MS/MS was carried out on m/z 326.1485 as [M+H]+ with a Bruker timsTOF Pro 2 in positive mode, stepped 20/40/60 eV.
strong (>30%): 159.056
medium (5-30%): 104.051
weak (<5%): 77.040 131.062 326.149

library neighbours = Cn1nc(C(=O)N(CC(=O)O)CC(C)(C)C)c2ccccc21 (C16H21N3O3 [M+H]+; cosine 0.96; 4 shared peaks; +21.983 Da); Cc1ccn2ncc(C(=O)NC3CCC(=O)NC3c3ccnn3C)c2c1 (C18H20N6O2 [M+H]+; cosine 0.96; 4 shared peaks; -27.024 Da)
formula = C16H18F3N3O
groups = amide; benzene ring; pyrazole; trifluoromethyl
smiles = Cn1nc(C(=O)N2CCCCCC2C(F)(F)F)c2ccccc21
